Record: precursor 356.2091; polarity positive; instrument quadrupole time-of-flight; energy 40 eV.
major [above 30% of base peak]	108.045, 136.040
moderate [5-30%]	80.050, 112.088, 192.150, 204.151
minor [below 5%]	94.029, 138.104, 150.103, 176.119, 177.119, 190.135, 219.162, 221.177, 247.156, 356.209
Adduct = [M+H]+
Formula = C19H25N5O2
Precursor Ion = C19H26N5O2+
Rdbe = 10
Smiles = CC(C)c1n[nH]c(C2CN(C(=O)c3ncoc3C3CC3)CC2C2CC2)n1
